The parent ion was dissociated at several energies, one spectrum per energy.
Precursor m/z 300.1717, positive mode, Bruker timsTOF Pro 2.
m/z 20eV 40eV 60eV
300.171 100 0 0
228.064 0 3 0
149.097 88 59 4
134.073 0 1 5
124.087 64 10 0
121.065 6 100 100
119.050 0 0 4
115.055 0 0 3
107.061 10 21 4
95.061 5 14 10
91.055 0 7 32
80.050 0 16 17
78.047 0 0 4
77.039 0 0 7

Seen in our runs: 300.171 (C17H22N3O2+) tops the low-energy scan, 121.065 (C8H9O+) tops the high-energy scan.
Ion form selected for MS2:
[M+H]+
Molecular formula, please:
C17H21N3O2
Proposed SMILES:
C(=O)(C(CC)c1ccc(OC)cc1)N1CCc2[nH]ncc2C1
